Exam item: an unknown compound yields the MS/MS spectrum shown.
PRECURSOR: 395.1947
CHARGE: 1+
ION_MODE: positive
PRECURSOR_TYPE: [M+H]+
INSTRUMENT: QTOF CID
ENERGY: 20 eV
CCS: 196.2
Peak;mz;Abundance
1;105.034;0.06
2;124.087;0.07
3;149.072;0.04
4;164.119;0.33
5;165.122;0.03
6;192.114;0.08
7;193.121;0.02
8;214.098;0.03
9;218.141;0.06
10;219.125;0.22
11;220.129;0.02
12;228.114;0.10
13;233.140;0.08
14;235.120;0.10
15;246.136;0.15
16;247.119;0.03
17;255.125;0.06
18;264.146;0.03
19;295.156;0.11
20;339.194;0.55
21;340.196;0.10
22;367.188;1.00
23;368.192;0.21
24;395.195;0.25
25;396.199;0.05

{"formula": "C19H22N8O2", "groups": "amide, lactam, benzene ring, pyrazole", "smiles": "CCn1nccc1N1CCCC(NC(=O)Cn2nnc(-c3ccccc3)n2)C1=O"}
